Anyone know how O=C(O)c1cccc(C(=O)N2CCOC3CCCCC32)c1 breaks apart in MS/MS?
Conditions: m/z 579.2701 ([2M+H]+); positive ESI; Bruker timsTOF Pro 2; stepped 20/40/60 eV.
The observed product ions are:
|m/z|相対強度|帰属|
|---|---|---|
|118.084|4||
|124.111|3|C8H14N+|
|149.022|10|C8H5O3+|
|193.050|14||
|193.055|3||
|290.138|100|C16H20NO4+|
Ion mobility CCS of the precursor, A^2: 235.6
